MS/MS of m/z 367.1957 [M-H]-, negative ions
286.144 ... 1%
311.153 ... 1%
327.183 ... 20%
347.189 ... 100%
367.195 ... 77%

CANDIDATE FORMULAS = C21H28N4S (-1.3 ppm), C18H26F2N4O2 (+1.6 ppm), C15H33ClN4O2S (+4.6 ppm); 49 CHNOPSFCl formulas within 10 ppm
FORMULA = C18H26F2N4O2
NEUTRAL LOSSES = FH (hydrogen fluoride) to 347.189
SMILES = C1C(C(=O)NC2CC(C)N(c3cnn(C)c3)C2=O)C(C)(C)CCC1(F)F
INSTRUMENT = Bruker timsTOF Pro 2
COLLISION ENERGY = 20 eV
CCS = 191.8
